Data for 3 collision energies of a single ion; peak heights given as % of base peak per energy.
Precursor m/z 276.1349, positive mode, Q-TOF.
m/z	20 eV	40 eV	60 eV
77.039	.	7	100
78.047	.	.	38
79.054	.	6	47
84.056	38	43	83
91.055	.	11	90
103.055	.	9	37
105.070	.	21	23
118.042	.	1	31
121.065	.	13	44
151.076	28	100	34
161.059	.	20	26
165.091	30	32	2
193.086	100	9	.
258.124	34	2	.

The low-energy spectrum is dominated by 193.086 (C11H13O3+), the high-energy spectrum by 77.039 (C6H5+).
- Adduct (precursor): [M+H]+
- Interpreted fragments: 258.124 C14H16N3O2+; 193.086 C11H13O3+; 165.091 C10H13O2+; 161.059 C10H9O2+; 151.076 C9H11O2+; 121.065 C8H9O+; 118.042 C6H4N3+; 105.070 C8H9+
- Which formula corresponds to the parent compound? C14H17N3O3
- Molecular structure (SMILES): COc1cc(CCC(=O)Nc2cc[nH]n2)cc(OC)c1
